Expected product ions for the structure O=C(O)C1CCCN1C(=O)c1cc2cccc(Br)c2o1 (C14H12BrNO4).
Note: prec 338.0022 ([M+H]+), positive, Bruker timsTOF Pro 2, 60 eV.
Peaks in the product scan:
(88.031 | 5) / (166.950 | 100) / (194.945 | 3) / (222.940 | 44).
